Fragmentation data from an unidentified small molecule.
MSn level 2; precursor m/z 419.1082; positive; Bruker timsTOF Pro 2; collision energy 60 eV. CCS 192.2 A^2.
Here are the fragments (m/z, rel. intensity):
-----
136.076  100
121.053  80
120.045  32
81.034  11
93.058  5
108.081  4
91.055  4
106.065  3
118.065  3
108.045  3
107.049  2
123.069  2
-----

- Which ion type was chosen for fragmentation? [M+H]+
- Elemental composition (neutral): C20H19FN2O5S
- Annotation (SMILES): c1ccc(OC)c(N(CC(=O)NCc2ccco2)S(=O)(=O)c2ccc(F)cc2)c1
